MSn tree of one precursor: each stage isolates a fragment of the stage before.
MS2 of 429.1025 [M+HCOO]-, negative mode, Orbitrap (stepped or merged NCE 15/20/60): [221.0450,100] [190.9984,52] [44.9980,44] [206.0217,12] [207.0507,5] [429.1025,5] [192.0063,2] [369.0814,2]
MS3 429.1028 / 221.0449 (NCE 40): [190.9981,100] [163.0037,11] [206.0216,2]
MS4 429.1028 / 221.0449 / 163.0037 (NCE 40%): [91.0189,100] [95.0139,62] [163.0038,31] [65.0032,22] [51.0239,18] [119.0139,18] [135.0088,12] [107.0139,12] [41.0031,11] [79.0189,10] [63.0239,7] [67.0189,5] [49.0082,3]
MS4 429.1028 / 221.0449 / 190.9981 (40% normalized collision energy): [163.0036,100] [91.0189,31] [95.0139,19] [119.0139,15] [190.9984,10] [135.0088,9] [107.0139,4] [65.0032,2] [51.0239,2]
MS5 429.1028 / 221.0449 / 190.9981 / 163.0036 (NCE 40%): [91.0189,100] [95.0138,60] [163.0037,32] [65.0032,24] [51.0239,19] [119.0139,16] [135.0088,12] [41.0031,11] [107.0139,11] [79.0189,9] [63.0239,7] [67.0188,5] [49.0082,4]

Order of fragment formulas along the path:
C18H21O12-, minus C7H12O7 gives C11H9O5-, minus C3H6O gives C8H3O4-
C18H21O12-, minus C7H12O7 gives C11H9O5-, minus C2H6 gives C9H3O5-, minus CO gives C8H3O4-
Which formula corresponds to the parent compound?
C17H20O10
Structure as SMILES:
COc1cc2ccc(=O)oc2c(OC2OC(CO)C(O)C(O)C2O)c1OC
Putative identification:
6,7-dimethoxy-8-[(2S,3R,4S,5S,6R)-3,4,5-trihydroxy-6-(hydroxymethyl)oxan-2-yl]oxychromen-2-one
Typical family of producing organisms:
Chenopodiaceae
